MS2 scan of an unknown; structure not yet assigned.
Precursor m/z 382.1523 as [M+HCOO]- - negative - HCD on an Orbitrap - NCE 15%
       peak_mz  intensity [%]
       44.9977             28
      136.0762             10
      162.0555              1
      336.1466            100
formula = C18H19N5O2
smiles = O=C(NCCc1ccc(O)cc1)Nc1ccn(Cc2ccccn2)n1
